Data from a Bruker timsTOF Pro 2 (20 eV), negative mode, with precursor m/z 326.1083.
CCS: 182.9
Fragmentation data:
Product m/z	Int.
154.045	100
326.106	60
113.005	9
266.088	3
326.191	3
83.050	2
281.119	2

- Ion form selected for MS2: [M-H]-
- State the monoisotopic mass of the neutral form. 327.1154
- Candidate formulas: C16H17N5OS (+0.6 ppm), C8H13F4N9O (-7.2 ppm), C13H18ClF4N3 (+9.3 ppm); 47 CHNOPSFCl formulas within 10 ppm
- What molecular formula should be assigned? C16H17N5OS
- Assign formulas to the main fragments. 154.045 C6H8N3S-; 113.005 C8HO-
- Structural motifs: amide; nitrile; thioether; benzene ring
- Output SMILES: C=CCn1c(C)nnc1SCCC(=O)Nc1ccccc1C#N
